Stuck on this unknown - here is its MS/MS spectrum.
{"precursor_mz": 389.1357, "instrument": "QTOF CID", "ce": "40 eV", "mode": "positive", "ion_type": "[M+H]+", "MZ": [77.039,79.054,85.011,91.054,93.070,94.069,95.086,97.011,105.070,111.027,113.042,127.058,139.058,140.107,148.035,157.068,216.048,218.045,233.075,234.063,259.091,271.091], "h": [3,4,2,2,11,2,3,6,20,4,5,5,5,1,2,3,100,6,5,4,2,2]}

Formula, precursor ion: C20H25N2O2S2+
Which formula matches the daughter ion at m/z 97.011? C5H5S+
What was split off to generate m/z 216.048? C8H15NOS
Telltale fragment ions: 77.039 = phenyl
What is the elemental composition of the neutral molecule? C20H24N2O2S2
Index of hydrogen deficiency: 10
List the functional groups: amide; thioether; benzene ring; thiazole
Molecular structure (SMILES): Cc1ccc(Cc2nc(C(=O)NC3CCOC4(CCSC4)C3)cs2)cc1
Common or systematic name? 2-[(4-methylphenyl)methyl]-N-{6-oxa-2-thiaspiro[4.5]decan-9-yl}-1,3-thiazole-4-carboxamide
